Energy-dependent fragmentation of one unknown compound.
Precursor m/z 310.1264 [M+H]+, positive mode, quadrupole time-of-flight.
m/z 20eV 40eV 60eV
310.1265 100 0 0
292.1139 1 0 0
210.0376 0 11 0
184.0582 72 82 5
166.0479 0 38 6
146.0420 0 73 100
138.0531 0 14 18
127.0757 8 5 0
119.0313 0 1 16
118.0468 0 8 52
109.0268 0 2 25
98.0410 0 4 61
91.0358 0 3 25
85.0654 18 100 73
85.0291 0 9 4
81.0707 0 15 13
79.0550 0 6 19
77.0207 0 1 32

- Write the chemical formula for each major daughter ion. 210.0376 C7H7F3NO3+, 184.0582 C6H9F3NO2+, 166.0479 C6H7F3NO+, 138.0531 C5H7F3N+, 119.0313 C5H5F2O+, 118.0468 C5H6F2N+, 109.0268 C4H4F3+, 91.0358 C4H5F2+
- Best-fit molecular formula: C13H18F3NO4
- What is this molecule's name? 1-[2-(oxan-2-yl)acetyl]-3-(trifluoromethyl)pyrrolidine-3-carboxylic acid
- What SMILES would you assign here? O=C(CC1CCCCO1)N1CCC(C(=O)O)(C(F)(F)F)C1
